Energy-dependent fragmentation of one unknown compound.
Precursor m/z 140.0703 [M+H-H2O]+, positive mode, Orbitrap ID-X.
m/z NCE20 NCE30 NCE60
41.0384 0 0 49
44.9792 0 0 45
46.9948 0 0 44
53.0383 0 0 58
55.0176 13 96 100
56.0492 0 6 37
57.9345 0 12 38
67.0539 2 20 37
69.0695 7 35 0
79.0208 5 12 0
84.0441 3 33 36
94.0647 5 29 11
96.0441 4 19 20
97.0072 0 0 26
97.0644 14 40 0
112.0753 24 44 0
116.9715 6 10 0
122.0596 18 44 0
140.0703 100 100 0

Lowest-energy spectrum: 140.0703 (C7H10NO2+) on top. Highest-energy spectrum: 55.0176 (C3H3O+) on top.
Q: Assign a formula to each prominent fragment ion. 122.0596 C7H8NO+; 112.0753 C6H10NO+; 97.0644 C6H9O+; 96.0441 C5H6NO+; 94.0647 C6H8N+; 84.0441 C4H6NO+; 69.0695 C5H9+; 67.0539 C5H7+
Which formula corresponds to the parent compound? C7H11NO3
Write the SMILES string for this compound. O=C(O)CCC1CCC(=O)N1
